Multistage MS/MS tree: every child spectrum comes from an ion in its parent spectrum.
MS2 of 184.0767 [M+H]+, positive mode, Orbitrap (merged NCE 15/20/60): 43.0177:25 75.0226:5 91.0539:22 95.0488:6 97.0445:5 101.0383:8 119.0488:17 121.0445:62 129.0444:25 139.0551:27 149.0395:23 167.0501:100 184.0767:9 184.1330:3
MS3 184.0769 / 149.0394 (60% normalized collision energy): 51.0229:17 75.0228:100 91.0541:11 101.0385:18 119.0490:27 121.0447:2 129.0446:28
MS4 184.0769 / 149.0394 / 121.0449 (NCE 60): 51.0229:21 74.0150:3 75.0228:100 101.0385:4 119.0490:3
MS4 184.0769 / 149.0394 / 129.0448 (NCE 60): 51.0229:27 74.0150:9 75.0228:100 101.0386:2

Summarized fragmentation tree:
C9H11FNO2+, minus H5NO gives C9H6FO+, minus CO gives C8H6F+
{"formula": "C9H10FNO2", "smiles": "NC(C)(C(=O)O)c1ccccc1F"}
